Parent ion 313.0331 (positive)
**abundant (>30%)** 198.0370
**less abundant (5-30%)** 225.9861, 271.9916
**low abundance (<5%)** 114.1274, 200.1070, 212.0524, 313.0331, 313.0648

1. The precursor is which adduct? [M]+
2. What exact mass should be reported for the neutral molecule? 313.0344
3. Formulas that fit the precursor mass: C13H13FNO3PS (-0.4 ppm), C15H11N3OS2 (-2.3 ppm), C15H8FN3O2S (+4.9 ppm); 40 CHNOPSFCl formulas within 5 ppm
4. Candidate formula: C15H11N3OS2
5. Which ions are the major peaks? 198.0370 C12H8NS+
6. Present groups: aniline nitrogen; benzene ring
7. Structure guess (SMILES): S=c1[nH]nc(CN2c3ccccc3Sc3ccccc32)o1
8. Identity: 5-(10H-phenothiazin-10-ylmethyl)-1,3,4-oxadiazole-2(3H)-thione
9. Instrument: Orbitrap ID-X
10. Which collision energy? NCE 20%
